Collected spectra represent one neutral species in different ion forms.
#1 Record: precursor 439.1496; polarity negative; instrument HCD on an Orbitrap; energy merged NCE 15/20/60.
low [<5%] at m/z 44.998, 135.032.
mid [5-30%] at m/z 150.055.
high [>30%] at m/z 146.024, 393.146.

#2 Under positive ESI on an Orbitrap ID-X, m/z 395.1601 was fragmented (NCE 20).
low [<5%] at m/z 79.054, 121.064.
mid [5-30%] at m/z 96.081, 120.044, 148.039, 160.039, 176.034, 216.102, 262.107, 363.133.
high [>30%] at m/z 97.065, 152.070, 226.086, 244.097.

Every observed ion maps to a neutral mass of 394.1514 from 439.1496 as [M+HCOO]-, 394.1528 from 395.1601 as [M+H]+.
Formula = C22H22N2O5
Fragments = from the [M+HCOO]- precursor, 393.146 C22H21N2O5-, 150.055 C8H8NO2-, 146.024 C8H4NO2-, 44.998 CHO2-
Smiles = C1(=O)c2ccccc2C(=O)N1CCCCCC(=O)Nc1ccc(C(=O)OC)cc1
Name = methyl 4-{[6-(1,3-dioxo-1,3-dihydro-2H-isoindol-2-yl)hexanoyl]amino}benzoate
